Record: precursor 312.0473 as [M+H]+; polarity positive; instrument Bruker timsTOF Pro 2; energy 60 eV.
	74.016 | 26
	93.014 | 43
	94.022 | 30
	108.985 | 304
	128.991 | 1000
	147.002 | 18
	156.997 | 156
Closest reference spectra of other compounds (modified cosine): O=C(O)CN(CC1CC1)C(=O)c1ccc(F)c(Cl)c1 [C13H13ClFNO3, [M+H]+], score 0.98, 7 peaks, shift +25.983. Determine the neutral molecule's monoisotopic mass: 311.0394. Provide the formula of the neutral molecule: C11H15ClFNO4S. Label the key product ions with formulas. 128.991 C6H3ClF+, 94.022 C6H3F+, 93.014 C6H2F+. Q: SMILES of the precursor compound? CC(CO)(CO)CNS(=O)(=O)c1cc(F)cc(Cl)c1. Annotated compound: 2-[(3-chloro-5-fluorobenzenesulfonamido)methyl]-2-methylpropane-1,3-diol.
